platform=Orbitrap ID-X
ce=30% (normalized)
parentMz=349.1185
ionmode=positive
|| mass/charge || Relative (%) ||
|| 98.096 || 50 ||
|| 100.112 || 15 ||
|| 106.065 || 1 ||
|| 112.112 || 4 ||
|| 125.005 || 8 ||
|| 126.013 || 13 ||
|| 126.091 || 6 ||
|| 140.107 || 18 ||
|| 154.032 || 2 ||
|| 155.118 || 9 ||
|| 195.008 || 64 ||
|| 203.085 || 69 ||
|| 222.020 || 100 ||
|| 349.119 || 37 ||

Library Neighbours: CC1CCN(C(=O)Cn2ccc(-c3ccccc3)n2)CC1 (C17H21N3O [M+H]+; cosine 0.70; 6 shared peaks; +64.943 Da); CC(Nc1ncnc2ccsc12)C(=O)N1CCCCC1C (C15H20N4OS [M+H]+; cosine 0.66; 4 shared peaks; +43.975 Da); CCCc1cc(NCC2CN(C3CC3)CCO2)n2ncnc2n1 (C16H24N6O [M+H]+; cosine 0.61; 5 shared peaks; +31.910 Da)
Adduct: [M+H]+
Formula: C15H19F3N2O2S
Groups: amide; benzene ring; trifluoromethyl
Smiles: O=C(CN=S(=O)(c1ccccc1)C(F)(F)F)N1CCCCCC1
